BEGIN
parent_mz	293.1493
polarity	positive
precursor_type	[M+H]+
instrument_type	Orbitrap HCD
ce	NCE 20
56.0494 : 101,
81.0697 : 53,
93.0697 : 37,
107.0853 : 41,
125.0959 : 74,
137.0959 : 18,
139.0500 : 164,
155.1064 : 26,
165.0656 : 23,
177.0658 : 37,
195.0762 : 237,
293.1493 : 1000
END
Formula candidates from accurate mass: C15H20N2O4 (-1.0 ppm), C9H21N6O3P (+2.6 ppm), C8H20N8O2S (-3.3 ppm), C12H21FN2O5 (-4.9 ppm); 10 CHNOPSFCl formulas within 5 ppm. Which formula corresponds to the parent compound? C15H20N2O4. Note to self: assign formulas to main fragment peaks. 195.0762 C9H11N2O3+; 177.0658 C9H9N2O2+; 139.0500 C6H7N2O2+; 125.0959 C8H13O+; 107.0853 C8H11+; 93.0697 C7H9+; 81.0697 C6H9+; 56.0494 C3H6N+. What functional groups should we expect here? amide; pyridine. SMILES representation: Oc1cncc(C(=O)NC2CCOC3(CCOCC3)C2)c1.
